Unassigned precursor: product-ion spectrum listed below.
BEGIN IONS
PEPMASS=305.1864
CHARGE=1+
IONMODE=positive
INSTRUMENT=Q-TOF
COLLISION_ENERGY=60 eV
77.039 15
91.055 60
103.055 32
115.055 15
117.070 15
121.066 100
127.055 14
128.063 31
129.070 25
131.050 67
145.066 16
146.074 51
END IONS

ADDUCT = [M+H]+
FORMULA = C17H24N2O3
SMILES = COc1ccc(C(NC(=O)NC2(CO)CCC2)C2CC2)cc1
